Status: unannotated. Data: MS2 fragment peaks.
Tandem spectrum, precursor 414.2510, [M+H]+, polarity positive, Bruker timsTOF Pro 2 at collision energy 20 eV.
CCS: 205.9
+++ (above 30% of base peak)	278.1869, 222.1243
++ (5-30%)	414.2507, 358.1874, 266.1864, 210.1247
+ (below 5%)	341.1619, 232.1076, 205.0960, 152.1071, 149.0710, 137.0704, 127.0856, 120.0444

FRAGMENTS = 358.1874 C18H24N5O3+, 278.1869 C15H24N3O2+, 266.1864 C14H24N3O2+, 222.1243 C11H16N3O2+, 210.1247 C10H16N3O2+
NEUTRAL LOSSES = C4H8 (butene) to 358.1874
FORMULA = C22H31N5O3
GROUPS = amide; lactam; methoxy; pyridine; pyrazole
SMILES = COCCn1cc(C2C(CNC(=O)c3cncc(C)c3)CC(=O)N2C(C)(C)C)cn1
